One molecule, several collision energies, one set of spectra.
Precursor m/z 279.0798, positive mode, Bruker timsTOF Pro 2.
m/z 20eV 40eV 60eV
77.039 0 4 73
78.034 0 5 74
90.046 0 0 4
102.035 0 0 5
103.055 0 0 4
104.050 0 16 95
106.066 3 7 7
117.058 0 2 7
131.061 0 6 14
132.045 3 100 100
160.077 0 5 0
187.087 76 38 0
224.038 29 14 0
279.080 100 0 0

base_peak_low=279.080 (C13H15N2O3S+); base_peak_high=132.045 (C8H6NO+)
{"adduct": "[M+H]+", "formula": "C13H14N2O3S", "smiles": "C#CCNC(=O)c1ccc(N2CCCS2(=O)=O)cc1"}
